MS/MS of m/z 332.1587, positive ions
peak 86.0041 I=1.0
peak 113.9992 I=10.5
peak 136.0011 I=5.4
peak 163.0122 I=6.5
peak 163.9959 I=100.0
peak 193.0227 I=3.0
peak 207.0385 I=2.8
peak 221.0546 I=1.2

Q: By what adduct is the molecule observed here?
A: [M+H]+
Q: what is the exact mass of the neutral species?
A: 331.1508
Q: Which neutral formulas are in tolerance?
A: C10H26FN5O2S2 (+0.7 ppm), C15H20F3N3O2 (+2.0 ppm), C17H21N3O4 (-5.4 ppm), C10H21N9O2S (-7.5 ppm); 43 CHNOPSFCl formulas within 10 ppm
Q: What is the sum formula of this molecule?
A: C15H20F3N3O2
Q: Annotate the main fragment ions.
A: 163.9959 C5HF3NO2+; 163.0122 C5H2F3N2O+; 136.0011 C4HF3NO+
Q: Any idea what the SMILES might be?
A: N1(C2CCCC2)CCCN(C(=O)c2ncoc2C(F)(F)F)CC1
Q: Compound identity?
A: 1-cyclopentyl-4-[5-(trifluoromethyl)-1,3-oxazole-4-carbonyl]-1,4-diazepane
Q: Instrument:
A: Bruker timsTOF Pro 2
Q: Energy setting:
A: 60 eV
Q: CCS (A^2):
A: 168.6
